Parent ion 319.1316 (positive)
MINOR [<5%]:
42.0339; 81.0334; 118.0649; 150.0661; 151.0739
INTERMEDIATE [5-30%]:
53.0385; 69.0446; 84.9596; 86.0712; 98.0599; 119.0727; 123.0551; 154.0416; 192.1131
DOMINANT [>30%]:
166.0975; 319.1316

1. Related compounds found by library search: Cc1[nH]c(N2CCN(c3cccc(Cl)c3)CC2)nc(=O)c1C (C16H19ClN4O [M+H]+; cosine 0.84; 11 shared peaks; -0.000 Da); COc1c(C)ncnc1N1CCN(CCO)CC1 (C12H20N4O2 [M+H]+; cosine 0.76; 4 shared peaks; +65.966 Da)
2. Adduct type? [M+H]+
3. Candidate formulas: C16H19ClN4O (-1.3 ppm), C13H19F5O3 (-3.5 ppm), C17H14N6O (+4.4 ppm); 29 CHNOPSFCl formulas within 5 ppm
4. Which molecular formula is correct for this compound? C16H19ClN4O
5. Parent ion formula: C16H20ClN4O+
6. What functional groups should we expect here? aniline nitrogen; benzene ring; piperazine; pyrimidine; aryl chloride
7. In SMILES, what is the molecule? CCc1cc(=O)nc(N2CCN(c3ccccc3Cl)CC2)[nH]1
8. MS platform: Orbitrap ID-X, MSn scans merged into one pseudo-MS2
9. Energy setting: merged NCE 20/30/40/60
